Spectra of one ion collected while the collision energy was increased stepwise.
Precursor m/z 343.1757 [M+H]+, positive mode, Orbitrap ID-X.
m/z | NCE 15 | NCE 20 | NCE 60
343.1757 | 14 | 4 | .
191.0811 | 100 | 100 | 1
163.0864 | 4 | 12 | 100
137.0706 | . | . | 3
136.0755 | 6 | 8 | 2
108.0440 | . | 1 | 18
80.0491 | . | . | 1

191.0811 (C10H11N2O2+) is most intense at low collision energy but is overtaken by 163.0864 (C9H11N2O+) at high collision energy.
1. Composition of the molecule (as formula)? C18H22N4O3
2. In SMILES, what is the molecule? CCOc1ccc(CNC(=O)C(C)n2nc3c(cc2=O)CCC3)cn1
